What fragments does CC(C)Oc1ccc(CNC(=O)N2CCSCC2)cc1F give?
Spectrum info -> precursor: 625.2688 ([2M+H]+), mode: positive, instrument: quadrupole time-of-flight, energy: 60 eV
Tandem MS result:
(104.053 100) C4H10NS+
(125.040 79) C7H6FO+
(130.033 61)
(130.029 10) C8H4NO+
(76.023 8) C2H6NS+
(167.081 3)
(167.089 2)
